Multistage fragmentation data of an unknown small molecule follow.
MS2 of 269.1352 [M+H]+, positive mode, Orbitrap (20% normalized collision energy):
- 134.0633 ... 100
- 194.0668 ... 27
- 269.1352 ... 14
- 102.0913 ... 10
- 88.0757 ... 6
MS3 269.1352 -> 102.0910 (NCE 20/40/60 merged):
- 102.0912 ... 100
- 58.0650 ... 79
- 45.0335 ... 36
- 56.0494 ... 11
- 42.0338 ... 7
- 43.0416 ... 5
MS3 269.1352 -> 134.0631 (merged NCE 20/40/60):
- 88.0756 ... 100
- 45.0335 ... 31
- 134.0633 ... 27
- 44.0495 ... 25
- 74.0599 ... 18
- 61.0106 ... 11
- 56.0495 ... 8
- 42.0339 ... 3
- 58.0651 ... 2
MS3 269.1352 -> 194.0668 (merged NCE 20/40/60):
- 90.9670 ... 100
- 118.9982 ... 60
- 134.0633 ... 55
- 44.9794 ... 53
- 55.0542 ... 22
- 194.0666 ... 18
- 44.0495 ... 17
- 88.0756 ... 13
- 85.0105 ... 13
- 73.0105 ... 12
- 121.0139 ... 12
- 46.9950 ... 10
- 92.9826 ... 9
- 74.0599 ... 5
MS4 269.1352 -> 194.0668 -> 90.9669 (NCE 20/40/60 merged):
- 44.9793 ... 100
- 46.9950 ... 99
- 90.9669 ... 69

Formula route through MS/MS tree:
C10H25N2O2S2+ -(C5H13NOS2)-> C5H12NO+
C10H25N2O2S2+ -(C5H13NOS)-> C5H12NOS+
C10H25N2O2S2+ -(C3H9NO)-> C7H16NOS2+ -(C5H13NO)-> C2H3S2+
1. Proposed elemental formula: C10H24N2O2S2
2. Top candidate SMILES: CN(CCO)CCSSCCN(C)CCO
